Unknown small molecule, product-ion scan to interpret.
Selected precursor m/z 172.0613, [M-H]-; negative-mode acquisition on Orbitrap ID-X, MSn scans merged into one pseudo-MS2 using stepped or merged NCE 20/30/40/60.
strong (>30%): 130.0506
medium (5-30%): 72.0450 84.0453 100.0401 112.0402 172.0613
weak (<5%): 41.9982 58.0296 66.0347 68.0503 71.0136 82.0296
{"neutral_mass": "173.0688", "precursor_ion": "C7H10NO4-", "fragments": "130.0506 C5H8NO3-; 112.0402 C5H6NO2-; 100.0401 C4H6NO2-; 84.0453 C4H6NO-; 72.0450 C3H6NO-; 58.0296 C2H4NO-; 41.9982 CNO-", "neutral_losses": "C2H2O (ketene) to 130.0506", "formula": "C7H11NO4", "class": "Organic acids and derivatives > Carboxylic acids and derivatives > Amino acids, peptides, and analogues", "groups": "carboxylic acid; amide; alcohol; pyrrolidine", "smiles": "CC(=O)N1CC(O)CC1C(=O)O"}
